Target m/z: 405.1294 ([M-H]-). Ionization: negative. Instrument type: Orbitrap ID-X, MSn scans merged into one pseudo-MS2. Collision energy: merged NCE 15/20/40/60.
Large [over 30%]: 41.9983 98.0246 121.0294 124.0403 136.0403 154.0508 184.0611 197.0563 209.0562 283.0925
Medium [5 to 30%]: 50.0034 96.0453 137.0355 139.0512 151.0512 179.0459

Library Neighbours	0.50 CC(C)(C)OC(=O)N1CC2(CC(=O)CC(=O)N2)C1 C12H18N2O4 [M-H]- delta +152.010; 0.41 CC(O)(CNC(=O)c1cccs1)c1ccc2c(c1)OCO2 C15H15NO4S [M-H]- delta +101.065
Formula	C19H22N2O8
Smiles	C=C1CCOC2(C(O)C(C)(O)COC(=O)c3ccccc3)NC(=O)C1(O)NC2=O
Name	Bicyclomycin benzoate
